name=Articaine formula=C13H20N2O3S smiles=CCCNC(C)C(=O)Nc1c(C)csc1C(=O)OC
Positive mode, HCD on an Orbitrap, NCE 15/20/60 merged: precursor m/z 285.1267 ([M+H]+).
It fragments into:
43.0542|2% "C3H7+"
44.0494|22% "C2H6N+"
86.0961|100% "C5H12N+"
285.1274|7% "C13H21N2O3S+"
